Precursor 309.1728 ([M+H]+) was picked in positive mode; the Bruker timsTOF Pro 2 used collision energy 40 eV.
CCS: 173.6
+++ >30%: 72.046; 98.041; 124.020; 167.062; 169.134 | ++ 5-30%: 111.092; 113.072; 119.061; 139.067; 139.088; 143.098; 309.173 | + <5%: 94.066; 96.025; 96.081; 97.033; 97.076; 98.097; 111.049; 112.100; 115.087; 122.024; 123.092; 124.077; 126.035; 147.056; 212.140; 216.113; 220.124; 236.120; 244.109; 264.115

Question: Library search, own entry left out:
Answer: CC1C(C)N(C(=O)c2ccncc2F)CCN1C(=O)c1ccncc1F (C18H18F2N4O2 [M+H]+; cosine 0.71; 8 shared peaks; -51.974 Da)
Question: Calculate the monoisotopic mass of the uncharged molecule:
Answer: 308.1649
Question: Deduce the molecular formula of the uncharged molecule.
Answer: C15H21FN4O2
Question: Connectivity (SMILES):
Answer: c1nccc(C(=O)N2CCN(C(=O)N(C)C)CC2(C)C)c1F
